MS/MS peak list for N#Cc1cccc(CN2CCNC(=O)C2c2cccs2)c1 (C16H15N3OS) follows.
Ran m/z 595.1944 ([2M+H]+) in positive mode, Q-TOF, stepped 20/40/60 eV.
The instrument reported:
85.041=3
97.012=9
116.050=16
125.006=8
157.077=4
174.103=9
214.097=25
227.064=7
270.106=21
298.101=100
CCS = 224.7
